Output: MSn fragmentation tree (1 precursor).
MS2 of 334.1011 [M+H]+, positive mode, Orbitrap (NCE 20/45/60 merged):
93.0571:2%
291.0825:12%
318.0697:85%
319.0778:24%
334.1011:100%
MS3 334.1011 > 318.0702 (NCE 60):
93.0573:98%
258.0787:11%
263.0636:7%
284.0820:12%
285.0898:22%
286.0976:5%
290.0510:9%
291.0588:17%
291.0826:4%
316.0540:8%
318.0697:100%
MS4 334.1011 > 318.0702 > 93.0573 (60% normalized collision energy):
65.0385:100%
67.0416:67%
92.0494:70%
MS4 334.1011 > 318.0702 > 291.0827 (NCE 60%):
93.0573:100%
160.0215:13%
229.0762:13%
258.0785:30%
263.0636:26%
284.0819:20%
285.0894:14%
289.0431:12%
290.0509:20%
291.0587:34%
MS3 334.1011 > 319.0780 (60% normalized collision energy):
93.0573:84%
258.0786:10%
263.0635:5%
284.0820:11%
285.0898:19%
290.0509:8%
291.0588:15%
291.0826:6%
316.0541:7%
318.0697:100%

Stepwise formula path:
C19H16N3OS+ -(CH4)-> C18H12N3OS+ -(C12H5N2OS)-> C6H7N+
C19H16N3OS+ -(CH3)-> C18H13N3OS+
1. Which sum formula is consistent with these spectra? C19H15N3OS
2. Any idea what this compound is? 6-(2-methoxyphenyl)-2-[(4-pyridinylmethyl)sulfanyl]nicotinonitrile
3. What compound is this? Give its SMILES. COc1ccccc1-c1ccc(C#N)c(SCc2ccncc2)n1
